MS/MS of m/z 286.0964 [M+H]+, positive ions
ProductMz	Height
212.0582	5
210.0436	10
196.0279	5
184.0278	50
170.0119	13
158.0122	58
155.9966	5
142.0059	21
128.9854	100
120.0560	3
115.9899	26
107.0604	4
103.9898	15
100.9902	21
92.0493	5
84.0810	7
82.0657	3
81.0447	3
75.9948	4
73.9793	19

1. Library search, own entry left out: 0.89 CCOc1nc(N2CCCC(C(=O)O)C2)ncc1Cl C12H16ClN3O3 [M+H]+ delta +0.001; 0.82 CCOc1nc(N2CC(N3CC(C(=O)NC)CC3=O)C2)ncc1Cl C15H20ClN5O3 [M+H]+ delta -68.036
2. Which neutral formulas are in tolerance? C12H16ClN3O3 (+3.9 ppm), C10H13ClFN7 (-4.8 ppm), C10H12FN5O4 (+6.3 ppm); 28 CHNOPSFCl formulas within 10 ppm
3. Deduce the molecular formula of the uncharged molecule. C12H16ClN3O3
4. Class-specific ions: 84.0810 = tetrahydropyridinium (piperidine type)
5. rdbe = 6
6. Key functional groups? carboxylic acid; piperidine; pyrimidine; aryl chloride
7. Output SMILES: O(CC)c1nc(N2CCC(C(=O)O)CC2)ncc1Cl
8. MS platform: Bruker timsTOF Pro 2
9. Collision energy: 60 eV
10. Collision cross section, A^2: 164.9
